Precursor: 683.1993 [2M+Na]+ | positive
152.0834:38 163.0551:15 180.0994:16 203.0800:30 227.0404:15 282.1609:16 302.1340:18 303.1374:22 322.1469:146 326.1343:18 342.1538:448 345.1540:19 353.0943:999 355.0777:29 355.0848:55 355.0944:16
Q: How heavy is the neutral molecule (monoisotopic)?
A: 330.1050
Q: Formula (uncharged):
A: C14H19FN2O4S
Q: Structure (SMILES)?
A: NC(=O)C1(CNS(=O)(=O)Cc2ccccc2F)CCOCC1
Q: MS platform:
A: Bruker timsTOF Pro 2
Q: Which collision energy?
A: 60 eV
Q: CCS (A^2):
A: 244.8
